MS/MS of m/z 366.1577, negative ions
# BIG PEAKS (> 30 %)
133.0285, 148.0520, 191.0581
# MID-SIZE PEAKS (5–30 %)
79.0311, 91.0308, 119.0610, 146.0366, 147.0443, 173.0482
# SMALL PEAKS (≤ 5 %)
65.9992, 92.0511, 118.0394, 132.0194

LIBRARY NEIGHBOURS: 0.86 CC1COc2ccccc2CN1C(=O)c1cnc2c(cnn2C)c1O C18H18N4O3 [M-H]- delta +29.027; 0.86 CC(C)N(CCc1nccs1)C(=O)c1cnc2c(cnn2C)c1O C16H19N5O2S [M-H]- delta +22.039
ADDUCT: [M-H]-
FORMULA: C19H21N5O3
FRAGMENTS: 191.0581 C8H7N4O2-; 173.0482 C8H5N4O-; 148.0520 C7H6N3O-
SMILES: CC(C)C(=O)Nc1ccc(CNC(=O)c2cnc3c(cnn3C)c2O)cc1
INSTRUMENT: Bruker timsTOF Pro 2
COLLISION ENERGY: 60 eV
CCS: 202.1
